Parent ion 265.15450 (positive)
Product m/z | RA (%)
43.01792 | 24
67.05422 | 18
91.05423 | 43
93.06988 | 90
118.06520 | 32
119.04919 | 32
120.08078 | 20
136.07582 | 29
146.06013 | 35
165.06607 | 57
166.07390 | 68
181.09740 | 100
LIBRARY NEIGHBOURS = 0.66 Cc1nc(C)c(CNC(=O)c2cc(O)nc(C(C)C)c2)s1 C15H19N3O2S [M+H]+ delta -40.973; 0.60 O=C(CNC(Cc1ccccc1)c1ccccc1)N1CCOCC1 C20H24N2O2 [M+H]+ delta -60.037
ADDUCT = [M+H]+
FORMULA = C14H20N2O3
FRAGMENTS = 181.09740 C9H13N2O2+; 166.07390 C8H10N2O2+; 165.06607 C8H9N2O2+; 146.06013 C9H8NO+; 118.06520 C8H8N+
SMILES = CC(C)c1cc(C(=O)NC2(C)CCOC2)cc(=O)[nH]1
INSTRUMENT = Orbitrap ID-X
COLLISION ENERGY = NCE 60%
